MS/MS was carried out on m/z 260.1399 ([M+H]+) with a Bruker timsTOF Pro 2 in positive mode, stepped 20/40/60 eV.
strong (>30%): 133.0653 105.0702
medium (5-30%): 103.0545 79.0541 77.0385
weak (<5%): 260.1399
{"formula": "C14H17N3O2", "smiles": "N(C)(CCc1ncon1)C(=O)c1cc(C)cc(C)c1"}
